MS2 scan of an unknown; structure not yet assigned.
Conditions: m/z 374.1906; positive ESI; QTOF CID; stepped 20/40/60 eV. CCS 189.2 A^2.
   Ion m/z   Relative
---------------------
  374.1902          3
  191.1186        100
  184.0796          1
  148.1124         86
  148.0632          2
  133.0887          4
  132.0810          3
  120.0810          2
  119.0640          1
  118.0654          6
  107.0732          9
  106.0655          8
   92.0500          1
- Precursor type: [M+H]+
- Neutral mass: 373.1824
- Precursor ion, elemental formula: C20H28N3O2S+
- Propose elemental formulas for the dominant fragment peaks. 191.1186 C11H15N2O+, 148.1124 C10H14N+, 133.0887 C9H11N+, 132.0810 C9H10N+, 107.0732 C7H9N+, 106.0655 C7H8N+
- m/z 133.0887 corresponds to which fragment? C9H11N+
- Which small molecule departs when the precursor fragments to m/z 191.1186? C9H13NOS
- What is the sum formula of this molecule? C20H27N3O2S
- Total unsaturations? 9
- What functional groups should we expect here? urea, pyridine, morpholine, thiophene
- Annotated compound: 2-methyl-N-[2-methyl-1-(3-methylpyridin-2-yl)propyl]-6-(thiophen-3-yl)morpholine-4-carboxamide
- Report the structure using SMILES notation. Cc1cccnc1C(NC(=O)N1CC(C)OC(c2ccsc2)C1)C(C)C
